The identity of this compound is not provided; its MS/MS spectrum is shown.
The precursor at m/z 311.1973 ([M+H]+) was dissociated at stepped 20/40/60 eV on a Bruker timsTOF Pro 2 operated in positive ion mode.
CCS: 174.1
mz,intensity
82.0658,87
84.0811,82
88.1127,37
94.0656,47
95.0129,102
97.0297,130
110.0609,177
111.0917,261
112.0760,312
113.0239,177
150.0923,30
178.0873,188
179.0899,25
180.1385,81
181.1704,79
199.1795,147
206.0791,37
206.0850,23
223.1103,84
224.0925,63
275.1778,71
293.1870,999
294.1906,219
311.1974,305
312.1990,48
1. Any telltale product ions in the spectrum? 84.0811 = tetrahydropyridinium (piperidine type)
2. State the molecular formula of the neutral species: C16H26N2O4
3. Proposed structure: CC(C)C(C)NC(=O)C1CCN(C(=O)C2(C(=O)O)CC2)CC1
